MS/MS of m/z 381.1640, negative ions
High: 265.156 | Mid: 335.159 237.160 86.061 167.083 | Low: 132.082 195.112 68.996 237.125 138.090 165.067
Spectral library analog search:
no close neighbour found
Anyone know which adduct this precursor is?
[M+HCOO]-
Which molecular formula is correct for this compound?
C15H23F3N2O3
Losses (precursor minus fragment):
CH2O2 (formic acid from the adduct) to 335.159
SMILES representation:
CC(C)C(=O)N1CCCC1C(=O)N1CCCC1C(O)C(F)(F)F
Instrument:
Bruker timsTOF Pro 2
Which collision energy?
20/40/60 eV combined
CCS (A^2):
179.0
